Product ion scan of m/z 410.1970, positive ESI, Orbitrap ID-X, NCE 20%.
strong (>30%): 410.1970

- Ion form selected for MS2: [M+H]+
- What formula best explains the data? C25H23N5O
